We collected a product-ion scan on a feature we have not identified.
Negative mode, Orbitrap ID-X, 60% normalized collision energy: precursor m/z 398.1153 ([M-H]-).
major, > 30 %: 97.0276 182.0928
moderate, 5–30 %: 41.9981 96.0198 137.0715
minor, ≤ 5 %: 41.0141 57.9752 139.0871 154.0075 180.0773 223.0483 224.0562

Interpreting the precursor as [M-H]- gives M = 398.1153 + 1.0073, i.e. 399.1226 Da.
5 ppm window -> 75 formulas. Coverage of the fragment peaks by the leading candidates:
C16H17N9O2S 0.0 ppm, 100%
C12H22FN5O7S +0.4 ppm, 100%
C18H20F3N3O2S -0.6 ppm, 100%
C13H26N3O7PS -0.8 ppm, 100%
Explained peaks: C18H20F3N3O2S ties C16H17N9O2S. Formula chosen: C18H20F3N3O2S (-0.6 ppm, RDBE 9).
Fragment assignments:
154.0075 C5H4N3OS-, loss of C13H15F3O
137.0715 C7H9N2O-, loss of C11H10F3NOS
41.9981 CNO-, loss of C17H19F3N2OS; cyanate
Fragment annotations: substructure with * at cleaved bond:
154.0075 *c1cnc(NC(=O)C(*)N)s1
Structure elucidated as NC(C(=O)Nc1ncc(Cc2ccc(C(F)(F)F)cc2)s1)C1CCOCC1; its formula is C18H20F3N3O2S.
Stereo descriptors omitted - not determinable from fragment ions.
